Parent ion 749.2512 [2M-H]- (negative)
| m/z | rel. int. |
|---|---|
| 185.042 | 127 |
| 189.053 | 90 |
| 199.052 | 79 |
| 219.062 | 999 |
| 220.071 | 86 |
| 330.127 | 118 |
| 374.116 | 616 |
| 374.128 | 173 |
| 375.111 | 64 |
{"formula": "C20H19F2NO4", "groups": "carboxylic acid; amide; methoxy; benzene ring; piperidine; aryl fluoride", "smiles": "COc1ccc(-c2ccc(C(=O)N3CCC(C(=O)O)CC3)c(F)c2)c(F)c1", "instrument": "Bruker timsTOF Pro 2", "collision_energy": "60 eV", "ccs": "276.4"}
